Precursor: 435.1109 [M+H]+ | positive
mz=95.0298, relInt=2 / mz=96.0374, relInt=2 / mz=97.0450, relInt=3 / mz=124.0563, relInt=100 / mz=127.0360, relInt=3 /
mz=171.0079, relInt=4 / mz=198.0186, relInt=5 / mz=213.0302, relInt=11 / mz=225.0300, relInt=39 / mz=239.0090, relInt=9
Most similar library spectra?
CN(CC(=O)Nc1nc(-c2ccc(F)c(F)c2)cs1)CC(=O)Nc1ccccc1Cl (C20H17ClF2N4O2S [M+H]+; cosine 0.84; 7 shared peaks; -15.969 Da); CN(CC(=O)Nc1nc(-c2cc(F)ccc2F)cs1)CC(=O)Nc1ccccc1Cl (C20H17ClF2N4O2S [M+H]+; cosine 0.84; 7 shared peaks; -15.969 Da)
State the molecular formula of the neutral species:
C20H17F3N4O2S
Peak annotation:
239.0090 C10H5F2N2OS+; 198.0186 C9H6F2NS+
What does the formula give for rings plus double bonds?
13
Which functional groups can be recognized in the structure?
amide; tertiary amine; benzene ring; thiazole; aryl fluoride
Give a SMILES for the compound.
CN(CC(=O)Nc1cccc(F)c1)CC(=O)Nc1nc(-c2cc(F)ccc2F)cs1
Instrument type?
Bruker timsTOF Pro 2
Which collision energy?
60 eV
Collision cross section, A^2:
199.7
